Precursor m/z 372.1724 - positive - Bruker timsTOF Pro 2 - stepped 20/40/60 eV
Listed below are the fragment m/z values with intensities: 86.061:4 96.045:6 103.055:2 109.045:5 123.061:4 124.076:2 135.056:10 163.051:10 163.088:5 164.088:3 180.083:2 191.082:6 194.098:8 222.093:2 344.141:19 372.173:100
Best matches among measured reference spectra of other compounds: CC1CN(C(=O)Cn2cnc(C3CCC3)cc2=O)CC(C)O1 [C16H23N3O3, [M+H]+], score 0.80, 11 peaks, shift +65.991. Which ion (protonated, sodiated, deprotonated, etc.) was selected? [M+H]+. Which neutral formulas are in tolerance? C21H26NO3P (+0.3 ppm), C15H25F4N3OS (-0.9 ppm), C20H22FN3O3 (+1.6 ppm), C18H19F2N7 (-5.1 ppm), C18H22ClN7 (+7.0 ppm); 71 CHNOPSFCl formulas within 10 ppm. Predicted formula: C20H22FN3O3. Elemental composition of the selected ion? C20H23FN3O3+. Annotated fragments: 344.141 C18H19FN3O3+; 194.098 C11H13FNO+; 164.088 C10H11FN+; 123.061 C8H8F+; 109.045 C7H6F+; 96.045 C5H6NO+; 86.061 C4H8NO+. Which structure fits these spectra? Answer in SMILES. O=C(Cn1cnc(C2CCC2)cc1=O)N1CCOC(c2ccc(F)cc2)C1.
